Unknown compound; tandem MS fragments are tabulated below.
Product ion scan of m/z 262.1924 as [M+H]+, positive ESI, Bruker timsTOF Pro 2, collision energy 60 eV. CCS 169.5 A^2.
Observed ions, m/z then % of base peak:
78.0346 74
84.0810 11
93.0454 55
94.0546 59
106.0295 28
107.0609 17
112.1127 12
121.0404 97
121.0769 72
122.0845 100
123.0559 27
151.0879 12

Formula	C15H23N3O
Smiles	CCNc1ccc(C(=O)N2CCCCC2CC)cn1
